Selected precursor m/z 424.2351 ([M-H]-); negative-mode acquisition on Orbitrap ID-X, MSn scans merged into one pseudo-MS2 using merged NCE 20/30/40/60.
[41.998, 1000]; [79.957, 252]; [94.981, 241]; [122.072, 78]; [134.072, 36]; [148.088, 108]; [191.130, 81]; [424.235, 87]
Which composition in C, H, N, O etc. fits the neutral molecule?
C23H31N5O3
State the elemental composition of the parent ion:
C23H30N5O3-
What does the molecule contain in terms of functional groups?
amide; methoxy; benzene ring; piperazine
Write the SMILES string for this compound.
COc1ccccc1CC(C)CC(=O)N1CCN(c2nnc(C)c(C)c2C(N)=O)CC1
